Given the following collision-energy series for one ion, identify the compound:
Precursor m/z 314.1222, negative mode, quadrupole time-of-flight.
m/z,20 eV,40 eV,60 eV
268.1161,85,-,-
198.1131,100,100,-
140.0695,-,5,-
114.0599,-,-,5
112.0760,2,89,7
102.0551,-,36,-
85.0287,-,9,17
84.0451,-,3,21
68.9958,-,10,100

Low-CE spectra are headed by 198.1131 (C10H16NO3-); high-CE spectra are headed by 68.9958 (CF3-).
Determine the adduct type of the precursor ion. [M+HCOO]-
Peak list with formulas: 268.1161 C11H17F3NO3-, 198.1131 C10H16NO3-, 112.0760 C6H10NO-, 102.0551 C4H8NO2-, 85.0287 C4H5O2-, 84.0451 C4H6NO-, 68.9958 CF3-
What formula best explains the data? C11H18F3NO3
What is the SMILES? CC(C)(O)C(=O)N1CCCC(O)(C(F)(F)F)CC1
